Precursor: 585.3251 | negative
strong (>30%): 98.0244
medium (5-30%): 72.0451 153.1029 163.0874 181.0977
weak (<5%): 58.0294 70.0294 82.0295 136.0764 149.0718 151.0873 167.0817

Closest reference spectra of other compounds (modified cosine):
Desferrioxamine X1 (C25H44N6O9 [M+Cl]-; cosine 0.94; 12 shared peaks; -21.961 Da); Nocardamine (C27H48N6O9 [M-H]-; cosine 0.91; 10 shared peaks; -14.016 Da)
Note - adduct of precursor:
[M-H]-
What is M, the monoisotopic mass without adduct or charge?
586.3326
Which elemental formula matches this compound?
C26H46N6O9
Which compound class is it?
Macrolactams
NP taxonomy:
Amino acids and Peptides / Oligopeptides / Cyclic peptides
Annotated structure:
O=C1CCC(=O)N(O)CCCCCNC(=O)CCC(=O)N(O)CCCCNC(=O)CCC(=O)N(O)CCCCCN1
Name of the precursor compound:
desmethylenylnocardamine
MS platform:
Orbitrap ID-X
CE:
60% (normalized)
